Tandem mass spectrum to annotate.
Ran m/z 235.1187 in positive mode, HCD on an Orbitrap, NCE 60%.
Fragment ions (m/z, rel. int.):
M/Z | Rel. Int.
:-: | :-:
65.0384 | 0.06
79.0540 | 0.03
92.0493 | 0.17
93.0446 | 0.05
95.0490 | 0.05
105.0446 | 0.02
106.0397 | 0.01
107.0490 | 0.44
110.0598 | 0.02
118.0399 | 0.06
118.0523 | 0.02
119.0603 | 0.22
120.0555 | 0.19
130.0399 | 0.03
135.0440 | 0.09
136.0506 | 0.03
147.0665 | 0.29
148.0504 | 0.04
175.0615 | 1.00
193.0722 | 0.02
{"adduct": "[M+NH4]+", "neutral_mass": "217.0851", "precursor_ion": "C11H15N4O2+", "fragments": "93.0446 C5H5N2+", "formula": "C11H11N3O2", "rdbe": "8", "groups": "carboxylic acid; pyridine; pyrazole", "smiles": "Cc1cc(C)n(-c2ccc(C(=O)O)cn2)n1"}
